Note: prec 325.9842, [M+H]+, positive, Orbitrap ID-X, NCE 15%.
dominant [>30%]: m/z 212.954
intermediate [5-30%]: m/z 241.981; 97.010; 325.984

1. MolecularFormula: C13H12BrNO2S
2. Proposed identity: 5-bromo-2-methoxy-N-(2-thienylmethyl)benzamide
3. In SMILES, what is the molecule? c1(C(=O)NCc2cccs2)cc(Br)ccc1OC
